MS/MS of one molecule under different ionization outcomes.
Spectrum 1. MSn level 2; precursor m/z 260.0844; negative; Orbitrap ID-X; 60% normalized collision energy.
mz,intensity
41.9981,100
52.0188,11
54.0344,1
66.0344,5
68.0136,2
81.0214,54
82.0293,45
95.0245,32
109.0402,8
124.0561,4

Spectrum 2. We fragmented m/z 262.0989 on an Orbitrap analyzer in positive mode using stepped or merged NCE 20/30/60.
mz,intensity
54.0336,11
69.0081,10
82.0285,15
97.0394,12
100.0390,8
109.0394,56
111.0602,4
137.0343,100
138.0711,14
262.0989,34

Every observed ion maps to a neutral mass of 261.0917 from 260.0844 as [M-H]-, 261.0916 from 262.0989 as [M+H]+.
Top-ranked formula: C13H12FN3O2
For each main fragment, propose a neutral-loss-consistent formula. from the [M-H]- precursor, 124.0561 C7H7FN-, 109.0402 C5H5N2O-, 95.0245 C4H3N2O-, 41.9981 CNO-
SMILES: Cc1cc(NC(=O)Cn2cccnc2=O)ccc1F
